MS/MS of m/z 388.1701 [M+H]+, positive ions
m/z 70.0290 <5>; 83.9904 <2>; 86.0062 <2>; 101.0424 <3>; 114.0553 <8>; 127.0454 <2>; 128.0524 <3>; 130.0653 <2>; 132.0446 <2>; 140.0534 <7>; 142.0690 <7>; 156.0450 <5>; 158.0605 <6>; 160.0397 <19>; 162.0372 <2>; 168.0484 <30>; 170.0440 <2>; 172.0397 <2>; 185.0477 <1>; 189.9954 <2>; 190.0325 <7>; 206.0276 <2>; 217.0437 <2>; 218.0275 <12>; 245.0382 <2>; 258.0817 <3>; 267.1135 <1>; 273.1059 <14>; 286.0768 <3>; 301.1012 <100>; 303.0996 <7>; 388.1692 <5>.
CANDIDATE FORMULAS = C10H23F6N7S (-3.0 ppm), C20H25N3O3S (+3.0 ppm), C16H25N3O8 (-3.5 ppm); 93 CHNOPSFCl formulas within 10 ppm
FORMULA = C20H25N3O3S
SMILES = Cc1c(NC(=O)c2cnc(C(C)(C)C)s2)cccc1C(=O)N1CCOCC1
INSTRUMENT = Bruker timsTOF Pro 2
COLLISION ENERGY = 40 eV
CCS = 193.8
